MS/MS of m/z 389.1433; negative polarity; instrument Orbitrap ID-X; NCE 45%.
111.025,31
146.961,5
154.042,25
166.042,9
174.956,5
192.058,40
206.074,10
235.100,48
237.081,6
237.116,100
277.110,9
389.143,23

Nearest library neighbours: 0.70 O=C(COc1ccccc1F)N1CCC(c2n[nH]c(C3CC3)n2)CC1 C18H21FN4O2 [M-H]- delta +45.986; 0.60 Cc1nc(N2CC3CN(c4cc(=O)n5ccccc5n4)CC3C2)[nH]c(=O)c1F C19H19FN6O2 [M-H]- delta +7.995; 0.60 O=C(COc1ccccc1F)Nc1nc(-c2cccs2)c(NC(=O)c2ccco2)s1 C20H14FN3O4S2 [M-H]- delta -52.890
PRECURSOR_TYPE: [M-H]-
Formula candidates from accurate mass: C19H20F2N4O3 (+0.6 ppm), C13H22N6O8 (+1.7 ppm), C16H27ClF4N2S (-3.5 ppm), C12H17F3N10O2 (+4.5 ppm); 59 CHNOPSFCl formulas within 5 ppm
Formula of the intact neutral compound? C19H20F2N4O3
Product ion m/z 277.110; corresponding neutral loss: C6H5FO
Detected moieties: amide; benzene ring; pyrrolidine; pyrimidine; aryl fluoride
SMILES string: Cc1nc(N2CC3CN(C(=O)COc4ccccc4F)CC3C2)[nH]c(=O)c1F
